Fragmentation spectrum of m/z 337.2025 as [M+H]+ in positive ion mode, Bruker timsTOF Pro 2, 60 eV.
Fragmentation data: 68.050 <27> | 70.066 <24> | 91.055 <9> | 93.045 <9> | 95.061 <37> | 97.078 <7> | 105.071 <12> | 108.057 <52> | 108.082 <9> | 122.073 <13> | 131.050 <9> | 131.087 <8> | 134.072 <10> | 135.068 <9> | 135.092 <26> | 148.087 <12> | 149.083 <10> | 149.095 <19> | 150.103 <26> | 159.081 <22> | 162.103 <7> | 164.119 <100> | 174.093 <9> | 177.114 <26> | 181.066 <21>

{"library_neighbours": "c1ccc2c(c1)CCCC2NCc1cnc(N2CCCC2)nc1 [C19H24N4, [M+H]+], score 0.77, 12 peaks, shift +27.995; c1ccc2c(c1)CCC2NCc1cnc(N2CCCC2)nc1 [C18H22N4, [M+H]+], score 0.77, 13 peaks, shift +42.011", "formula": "C20H24N4O", "fragments": "177.114 C9H13N4+; 164.119 C9H14N3+; 159.081 C11H11O+; 150.103 C8H12N3+; 108.057 C5H6N3+; 95.061 C5H7N2+; 70.066 C4H8N+; 68.050 C4H6N+", "smiles": "c1nc(N2CCCC2)ncc1CNC(C)c1oc2ccccc2c1C", "name": "[1-(3-methyl-1-benzofuran-2-yl)ethyl]({[2-(pyrrolidin-1-yl)pyrimidin-5-yl]methyl})amine"}
